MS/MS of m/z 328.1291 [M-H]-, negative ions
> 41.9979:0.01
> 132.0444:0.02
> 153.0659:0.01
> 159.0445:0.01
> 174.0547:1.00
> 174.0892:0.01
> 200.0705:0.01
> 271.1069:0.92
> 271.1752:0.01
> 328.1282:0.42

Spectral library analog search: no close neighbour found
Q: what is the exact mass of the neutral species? 329.1376
Which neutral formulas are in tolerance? C12H19F4N3O3 (+0.4 ppm), C13H23F3NO3P (-1.2 ppm), C8H18F3N9S (+1.8 ppm), C17H19N3O4 (-3.6 ppm), C10H24N3O7P (+3.6 ppm); 21 CHNOPSFCl formulas within 5 ppm
Elemental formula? C17H19N3O4
Putative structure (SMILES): Cc1cc(=O)oc2cc(NC(=O)C3CCCN3C(=O)CN)ccc12
MS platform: Orbitrap ID-X
Which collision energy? merged NCE 20/30/60
